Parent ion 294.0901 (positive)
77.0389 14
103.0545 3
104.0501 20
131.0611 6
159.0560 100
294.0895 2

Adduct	[M+H]+
Formula	C13H15N3O3S
Precursor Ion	C13H16N3O3S+
Fragments	159.0560 C9H7N2O+, 131.0611 C8H7N2+, 77.0389 C6H5+
Diagnostic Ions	77.0389 = phenyl
Groups	amide, sulfone, benzene ring, pyrazole
Name	4-(5-methyl-1H-indazole-3-carbonyl)-1lambda6-thiomorpholine-1,1-dione
Smiles	Cc1ccc2[nH]nc(C(=O)N3CCS(=O)(=O)CC3)c2c1
Instrument	Bruker timsTOF Pro 2
Collision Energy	20/40/60 eV combined
Ccs	167.4
